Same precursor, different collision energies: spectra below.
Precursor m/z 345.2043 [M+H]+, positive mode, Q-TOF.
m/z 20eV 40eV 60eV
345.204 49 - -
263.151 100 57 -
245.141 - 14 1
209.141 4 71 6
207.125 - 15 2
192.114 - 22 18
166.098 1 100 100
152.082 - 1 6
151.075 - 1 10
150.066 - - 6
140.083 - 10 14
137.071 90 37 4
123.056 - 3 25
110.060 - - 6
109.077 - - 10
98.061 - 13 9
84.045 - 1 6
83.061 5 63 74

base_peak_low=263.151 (C13H19N4O2+); base_peak_high=166.098 (C8H12N3O+)
{"fragments": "263.151 C13H19N4O2+, 245.141 C13H17N4O+, 209.141 C10H17N4O+, 207.125 C10H15N4O+, 192.114 C10H14N3O+, 166.098 C8H12N3O+, 140.083 C6H10N3O+, 137.071 C7H9N2O+", "formula": "C17H24N6O2", "name": "1-[4-(4-methoxy-6-methylpyrimidin-2-yl)piperazin-1-yl]-3-(4-methyl-1H-pyrazol-1-yl)propan-1-one", "smiles": "COc1cc(C)nc(N2CCN(C(=O)CCn3cc(C)cn3)CC2)n1"}
